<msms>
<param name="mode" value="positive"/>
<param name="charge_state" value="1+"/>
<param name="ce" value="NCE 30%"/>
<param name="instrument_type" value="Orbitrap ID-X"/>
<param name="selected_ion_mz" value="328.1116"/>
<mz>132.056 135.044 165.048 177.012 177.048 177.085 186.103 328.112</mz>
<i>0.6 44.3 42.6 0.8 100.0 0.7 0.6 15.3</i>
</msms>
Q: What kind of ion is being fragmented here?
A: [M+H]+
Q: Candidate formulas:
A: C8H19FN7O2PS (+0.2 ppm), C17H17N3O2S (+0.5 ppm), C11H23Cl2N5S (-2.4 ppm); 28 CHNOPSFCl formulas within 5 ppm
Q: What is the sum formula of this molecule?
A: C17H17N3O2S
Q: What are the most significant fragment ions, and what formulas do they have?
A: 177.048 C9H9N2S+; 165.048 C8H9N2S+; 135.044 C8H7O2+
Q: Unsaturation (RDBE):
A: 11
Q: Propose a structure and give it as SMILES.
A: COc1ccccc1C(=O)NCc1cc(-c2cccs2)nn1C
